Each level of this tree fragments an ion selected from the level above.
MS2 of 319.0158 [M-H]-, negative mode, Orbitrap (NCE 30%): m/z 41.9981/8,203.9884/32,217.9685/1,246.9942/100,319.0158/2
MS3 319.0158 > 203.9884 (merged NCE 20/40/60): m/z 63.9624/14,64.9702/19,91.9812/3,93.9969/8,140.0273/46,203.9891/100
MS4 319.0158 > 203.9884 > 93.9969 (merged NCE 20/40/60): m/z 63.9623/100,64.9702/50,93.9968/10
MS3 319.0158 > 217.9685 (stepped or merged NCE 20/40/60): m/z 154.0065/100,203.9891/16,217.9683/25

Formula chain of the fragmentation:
C11H12ClN2O5S- -(C4H5NO3)-> C7H7ClNO2S- -(C6H3Cl)-> CH4NO2S-
C11H12ClN2O5S- -(C4H7NO2)-> C7H5ClNO3S-
1. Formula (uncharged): C11H13ClN2O5S
2. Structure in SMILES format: c1c(Cl)cc(C(N)=O)cc1S(=O)(=O)N(C)CCC(=O)O
